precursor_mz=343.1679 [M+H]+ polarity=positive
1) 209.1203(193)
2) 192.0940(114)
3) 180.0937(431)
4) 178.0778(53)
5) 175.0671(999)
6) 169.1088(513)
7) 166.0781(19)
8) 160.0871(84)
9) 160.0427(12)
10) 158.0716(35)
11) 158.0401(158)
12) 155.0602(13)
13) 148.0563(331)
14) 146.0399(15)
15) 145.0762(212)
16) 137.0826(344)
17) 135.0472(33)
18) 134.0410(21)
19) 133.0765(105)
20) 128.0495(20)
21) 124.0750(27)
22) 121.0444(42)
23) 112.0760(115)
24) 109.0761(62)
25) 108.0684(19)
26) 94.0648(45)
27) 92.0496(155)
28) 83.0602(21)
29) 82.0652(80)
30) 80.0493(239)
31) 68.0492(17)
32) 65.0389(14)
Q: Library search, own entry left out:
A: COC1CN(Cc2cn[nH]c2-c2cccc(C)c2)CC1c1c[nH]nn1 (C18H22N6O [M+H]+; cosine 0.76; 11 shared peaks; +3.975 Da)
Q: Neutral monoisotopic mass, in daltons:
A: 342.1604
Q: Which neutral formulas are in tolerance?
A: C17H19FN6O (+0.5 ppm), C16H23F5O2 (-3.5 ppm), C12H19F5N6 (+4.3 ppm), C10H24FN6O4P (+7.5 ppm); 54 CHNOPSFCl formulas within 10 ppm
Q: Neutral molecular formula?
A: C17H19FN6O
Q: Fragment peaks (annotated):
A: 175.0671 C10H8FN2+; 169.1088 C7H13N4O+; 137.0826 C6H9N4+
Q: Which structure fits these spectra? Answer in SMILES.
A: COC1CN(Cc2c[nH]nc2-c2ccc(F)cc2)CC1c1c[nH]nn1
Q: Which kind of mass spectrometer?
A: Bruker timsTOF Pro 2
Q: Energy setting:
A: 40 eV
Q: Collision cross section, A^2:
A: 176.4
